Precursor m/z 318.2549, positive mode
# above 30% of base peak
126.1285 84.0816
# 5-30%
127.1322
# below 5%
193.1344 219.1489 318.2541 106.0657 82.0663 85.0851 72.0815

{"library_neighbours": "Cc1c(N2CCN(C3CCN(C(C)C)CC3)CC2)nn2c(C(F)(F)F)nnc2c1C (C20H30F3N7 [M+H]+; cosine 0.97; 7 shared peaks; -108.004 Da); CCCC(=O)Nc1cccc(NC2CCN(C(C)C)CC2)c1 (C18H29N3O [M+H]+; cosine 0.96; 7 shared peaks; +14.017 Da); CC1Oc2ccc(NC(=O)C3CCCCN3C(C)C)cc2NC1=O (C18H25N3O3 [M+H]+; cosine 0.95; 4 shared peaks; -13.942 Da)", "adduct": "[M+H]+", "candidate_formulas": "C16H32FN3O2 (-0.7 ppm), C17H36NO2P (-2.3 ppm), C19H31N3O (+2.9 ppm); 6 CHNOPSFCl formulas within 10 ppm", "formula": "C19H31N3O", "fragments": "219.1489 C13H19N2O+, 193.1344 C11H17N2O+, 126.1285 C8H16N+, 84.0816 C5H10N+", "diagnostic_ions": "84.0816 = tetrahydropyridinium (piperidine type)", "groups": "amide, tertiary amine, aniline nitrogen, benzene ring, piperidine", "smiles": "CC(C)NC(=O)Cc1ccc(NC2CCN(C(C)C)CC2)cc1", "instrument": "Bruker timsTOF Pro 2", "collision_energy": "40 eV", "ccs": "186.4"}
